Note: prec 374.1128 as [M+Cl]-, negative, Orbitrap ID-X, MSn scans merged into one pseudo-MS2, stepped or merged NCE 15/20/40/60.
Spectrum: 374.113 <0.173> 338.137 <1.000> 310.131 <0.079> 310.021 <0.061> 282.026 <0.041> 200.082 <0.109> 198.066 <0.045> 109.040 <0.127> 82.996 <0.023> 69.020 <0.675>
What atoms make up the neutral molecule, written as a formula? C16H17N7O2. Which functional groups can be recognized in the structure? amide, ketone, benzene ring, imidazole. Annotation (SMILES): Cn1ccnc1C(=O)c1cccc(NC(=O)CCCn2cnnn2)c1.
